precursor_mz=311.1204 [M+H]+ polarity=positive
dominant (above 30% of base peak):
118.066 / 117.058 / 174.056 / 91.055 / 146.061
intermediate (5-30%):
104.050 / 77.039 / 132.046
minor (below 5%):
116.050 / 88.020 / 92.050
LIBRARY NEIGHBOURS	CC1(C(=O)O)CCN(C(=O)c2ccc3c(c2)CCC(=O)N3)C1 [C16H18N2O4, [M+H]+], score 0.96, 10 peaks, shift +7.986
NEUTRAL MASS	310.1129
CANDIDATE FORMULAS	C15H16F2N2O3 (+0.7 ppm), C20H19ClO (+2.2 ppm), C19H19O2P (+2.8 ppm), C15H19ClF4 (+6.4 ppm), C13H24ClO4P (+9.8 ppm); 45 CHNOPSFCl formulas within 10 ppm
FORMULA	C15H16F2N2O3
PRECURSOR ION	C15H17F2N2O3+
FRAGMENTS	118.066 C5H9FNO+, 117.058 C8H7N+, 91.055 C4H8FO+
SMILES	O=C1CCc2cc(C(=O)N3CCC(OC(F)F)C3)ccc2N1
INSTRUMENT	Bruker timsTOF Pro 2
COLLISION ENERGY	60 eV
CCS	173.1
